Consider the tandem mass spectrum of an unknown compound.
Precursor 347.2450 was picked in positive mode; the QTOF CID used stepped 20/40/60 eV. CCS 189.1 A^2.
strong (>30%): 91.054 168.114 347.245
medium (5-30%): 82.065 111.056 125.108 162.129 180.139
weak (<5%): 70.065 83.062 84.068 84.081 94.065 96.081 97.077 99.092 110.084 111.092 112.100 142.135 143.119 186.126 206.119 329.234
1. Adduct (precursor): [M+H]+
2. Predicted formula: C19H30N4O2
3. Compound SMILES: CC(C)(O)CN(Cc1ccccc1)C(=O)NCC1CN2CCN1CC2
4. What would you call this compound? 3-benzyl-1-({1,4-diazabicyclo[2.2.2]octan-2-yl}methyl)-3-(2-hydroxy-2-methylpropyl)urea
